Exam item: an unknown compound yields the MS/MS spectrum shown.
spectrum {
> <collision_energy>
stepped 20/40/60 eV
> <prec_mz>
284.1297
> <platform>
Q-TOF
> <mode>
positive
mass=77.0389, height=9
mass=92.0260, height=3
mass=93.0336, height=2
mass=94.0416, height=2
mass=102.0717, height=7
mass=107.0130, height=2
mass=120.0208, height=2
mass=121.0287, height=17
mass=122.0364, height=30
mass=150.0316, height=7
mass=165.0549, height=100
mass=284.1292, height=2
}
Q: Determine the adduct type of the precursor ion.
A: [M+H]+
Q: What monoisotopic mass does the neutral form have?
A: 283.1220
Q: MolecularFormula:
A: C14H18FNO4
Q: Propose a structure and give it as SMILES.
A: COc1cccc(C(=O)N2CC(F)CC2CO)c1OC
